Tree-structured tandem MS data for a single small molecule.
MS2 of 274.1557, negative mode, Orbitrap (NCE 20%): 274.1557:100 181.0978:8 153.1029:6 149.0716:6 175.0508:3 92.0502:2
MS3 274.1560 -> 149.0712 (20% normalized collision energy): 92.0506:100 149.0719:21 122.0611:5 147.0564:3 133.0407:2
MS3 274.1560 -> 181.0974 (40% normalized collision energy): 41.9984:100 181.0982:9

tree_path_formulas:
C15H20N3O2- -(C7H11NO)-> C8H9N2O-
C15H20N3O2- -(C6H7N)-> C9H13N2O2-
Adduct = [M-H]-
Formula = C15H21N3O2
Smiles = Cc1ncccc1C(=O)NCC(=O)NC1CCCCC1
